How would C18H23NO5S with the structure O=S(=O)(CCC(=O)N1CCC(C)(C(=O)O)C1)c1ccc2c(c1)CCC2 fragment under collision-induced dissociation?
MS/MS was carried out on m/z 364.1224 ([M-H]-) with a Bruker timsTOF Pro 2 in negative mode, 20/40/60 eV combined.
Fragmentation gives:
strong (>30%): 181.033
medium (5-30%): 117.072 182.082 364.123
weak (<5%): 63.964
